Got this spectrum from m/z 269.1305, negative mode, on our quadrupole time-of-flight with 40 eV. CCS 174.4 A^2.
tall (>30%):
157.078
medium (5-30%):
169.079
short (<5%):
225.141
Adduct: [M-H]-
Formula: C16H18N2O2
Fragments: 225.141 C15H17N2-, 169.079 C11H9N2-, 157.078 C10H9N2-
Rdbe: 9
Smiles: Cc1cc(N2CC(C)C(C(=O)O)C2)nc2ccccc12
